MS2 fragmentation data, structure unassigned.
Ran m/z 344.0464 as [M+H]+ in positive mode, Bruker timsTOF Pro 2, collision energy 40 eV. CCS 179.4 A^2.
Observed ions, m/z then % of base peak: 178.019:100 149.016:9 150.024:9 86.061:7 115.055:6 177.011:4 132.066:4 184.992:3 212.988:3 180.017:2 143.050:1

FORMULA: C15H15Cl2NO4
GROUPS: carboxylic acid; amide; benzene ring; morpholine; aryl chloride
SMILES: C(=O)(C1CC1c1ccc(Cl)c(Cl)c1)N1CCOCC1C(=O)O
